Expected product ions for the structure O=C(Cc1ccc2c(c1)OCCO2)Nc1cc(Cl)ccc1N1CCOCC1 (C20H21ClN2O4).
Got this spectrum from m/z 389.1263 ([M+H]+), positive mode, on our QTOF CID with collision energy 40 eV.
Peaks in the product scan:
strong (>30%): 149.060 [C9H9O2+]
medium (5-30%): 213.079 [C10H14ClN2O+]
weak (<5%): 222.056 [C14H8NO2+]
CCS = 191.1
